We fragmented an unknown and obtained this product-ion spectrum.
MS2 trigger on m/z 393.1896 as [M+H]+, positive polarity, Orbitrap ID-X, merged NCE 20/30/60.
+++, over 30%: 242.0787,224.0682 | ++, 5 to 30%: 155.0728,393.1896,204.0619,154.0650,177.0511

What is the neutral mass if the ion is [M+H]+? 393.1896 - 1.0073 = 392.1823 Da.
Of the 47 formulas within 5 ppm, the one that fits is C20H23F3N4O (-0.2 ppm, RDBE 10).
Fragment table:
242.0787 C12H11F3NO+, loss of C8H13N3
224.0682 C12H9F3N+, loss of C8H15N3O
204.0619 C12H8F2N+, loss of C8H16FN3O
177.0511 C11H7F2+, loss of C9H17FN4O
154.0650 C11H8N+, loss of C9H16F3N3O
Which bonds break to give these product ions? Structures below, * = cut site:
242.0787 *C(=O)c1ccc(C(F)(F)F)cc1N1CCCC1
The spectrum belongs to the C20H23F3N4O compound C1CCCN1c1cc(C(F)(F)F)ccc1C(=O)N1CCC(c2cn[nH]c2)CC1.
